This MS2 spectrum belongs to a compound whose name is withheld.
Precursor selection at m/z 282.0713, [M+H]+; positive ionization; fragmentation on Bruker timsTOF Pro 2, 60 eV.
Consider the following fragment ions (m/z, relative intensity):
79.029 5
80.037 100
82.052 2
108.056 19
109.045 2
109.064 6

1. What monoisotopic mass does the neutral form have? 281.0634
2. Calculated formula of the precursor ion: C12H13FN3O2S+
3. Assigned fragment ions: 108.056 C5H6N3+; 80.037 C4H4N2+; 79.029 C4H3N2+
4. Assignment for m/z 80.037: C4H4N2+
5. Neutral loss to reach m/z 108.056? C7H7FO2S
6. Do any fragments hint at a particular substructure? 109.045 = fluorobenzyl
7. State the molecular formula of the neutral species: C12H12FN3O2S
8. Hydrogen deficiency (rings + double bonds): 8
9. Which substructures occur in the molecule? sulfonamide; benzene ring; aryl fluoride
10. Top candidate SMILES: Cc1cc(F)ccc1S(=O)(=O)N(C)c1cnccn1
11. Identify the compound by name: 4-fluoro-N,2-dimethyl-N-(pyrazin-2-yl)benzene-1-sulfonamide
